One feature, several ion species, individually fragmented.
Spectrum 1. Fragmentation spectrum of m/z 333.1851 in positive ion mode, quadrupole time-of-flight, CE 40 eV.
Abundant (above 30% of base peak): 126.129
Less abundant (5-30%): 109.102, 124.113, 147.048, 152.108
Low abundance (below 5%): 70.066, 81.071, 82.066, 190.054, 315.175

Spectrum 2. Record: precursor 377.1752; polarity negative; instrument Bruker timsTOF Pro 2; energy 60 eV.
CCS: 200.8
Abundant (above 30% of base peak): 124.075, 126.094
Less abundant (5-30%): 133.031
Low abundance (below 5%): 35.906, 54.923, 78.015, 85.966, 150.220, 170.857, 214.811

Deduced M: 332.1778 from 333.1851 as [M+H]+, 332.1770 from 377.1752 as [M+HCOO]-.
What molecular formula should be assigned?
C15H28N2O4S
Main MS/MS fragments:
from the [M+HCOO]- precursor, 126.094 C7H12NO-, 124.075 C7H10NO-
Structure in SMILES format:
CC1(C)CN(C(=O)NCC2CCCS(=O)(=O)C2)CC(C)(C)O1
